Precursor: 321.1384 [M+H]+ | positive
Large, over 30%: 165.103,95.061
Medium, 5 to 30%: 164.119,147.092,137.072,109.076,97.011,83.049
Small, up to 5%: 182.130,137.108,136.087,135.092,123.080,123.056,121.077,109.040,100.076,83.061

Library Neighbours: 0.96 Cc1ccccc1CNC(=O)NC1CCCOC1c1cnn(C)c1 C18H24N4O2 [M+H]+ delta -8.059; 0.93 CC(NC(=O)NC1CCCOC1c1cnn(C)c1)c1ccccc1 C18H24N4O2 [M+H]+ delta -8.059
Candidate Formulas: C15H26ClO3P (+1.0 ppm), C15H20N4O2S (+1.3 ppm), C22H21Cl (-6.4 ppm); 49 CHNOPSFCl formulas within 10 ppm
Formula: C15H20N4O2S
Rdbe: 8
Smiles: Cn1cc(C2OCCCC2NC(=O)NCc2ccsc2)cn1
Instrument: Bruker timsTOF Pro 2
Collision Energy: 40 eV
Ccs: 166.2
